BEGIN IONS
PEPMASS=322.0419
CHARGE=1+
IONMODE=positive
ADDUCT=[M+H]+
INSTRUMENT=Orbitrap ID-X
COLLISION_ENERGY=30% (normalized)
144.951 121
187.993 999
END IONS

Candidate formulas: C10H15Cl2F2NO4 (0.0 ppm), C10H13FN3O4PS (-0.7 ppm), C14H12ClN3O2S (+2.3 ppm), C13H14Cl2FNO3 (+3.6 ppm), C10H2F3N9O (+3.7 ppm); 44 CHNOPSFCl formulas within 5 ppm. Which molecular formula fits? C14H12ClN3O2S. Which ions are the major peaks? 187.993 C7H7ClNOS+, 144.951 C5H2ClOS+. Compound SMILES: O=C(NCCn1cc(-c2ccoc2)cn1)c1ccc(Cl)s1.
